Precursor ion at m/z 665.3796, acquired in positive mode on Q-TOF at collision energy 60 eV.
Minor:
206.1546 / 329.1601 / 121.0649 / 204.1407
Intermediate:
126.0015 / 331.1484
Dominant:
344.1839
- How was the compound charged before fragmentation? [2M+Na]+
- Neutral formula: C18H27NO4
- SMILES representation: C1CCCC(C(C)(O)CNC(=O)c2cc(OC)ccc2OC)C1
